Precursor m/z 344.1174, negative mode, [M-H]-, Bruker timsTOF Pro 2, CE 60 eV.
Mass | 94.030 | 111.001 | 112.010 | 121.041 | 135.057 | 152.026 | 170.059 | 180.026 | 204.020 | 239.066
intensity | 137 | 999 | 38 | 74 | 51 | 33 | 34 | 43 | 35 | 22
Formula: C18H20ClN3O2
Precursor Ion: C18H19ClN3O2-
Fragments: 135.057 C7H7N2O-; 121.041 C6H5N2O-; 112.010 C6H5Cl-; 111.001 C6H4Cl-; 94.030 C5H4NO-
Smiles: C1CC(NC(=O)CCc2nc(C3CC3)no2)(c2ccc(Cl)cc2)C1
